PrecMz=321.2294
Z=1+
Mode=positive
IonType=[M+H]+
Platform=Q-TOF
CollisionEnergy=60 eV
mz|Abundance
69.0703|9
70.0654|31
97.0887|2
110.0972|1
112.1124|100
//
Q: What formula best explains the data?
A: C17H28N4O2
Q: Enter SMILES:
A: C1C(c2cnn(C)c2)C(CO)CN1C(=O)CN1CCC(C)CC1
